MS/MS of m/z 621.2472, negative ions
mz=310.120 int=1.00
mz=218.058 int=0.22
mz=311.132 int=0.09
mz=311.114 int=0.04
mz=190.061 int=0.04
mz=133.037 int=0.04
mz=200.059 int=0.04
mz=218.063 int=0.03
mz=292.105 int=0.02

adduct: [2M-H]-
formula: C17H17N3O3
groups: amide; alcohol; benzene ring; imidazole
smiles: O=C(NCC(O)Cc1ccccc1)c1ccc2[nH]c(=O)[nH]c2c1
instrument: Bruker timsTOF Pro 2
collision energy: 20/40/60 eV combined
ccs: 256.5
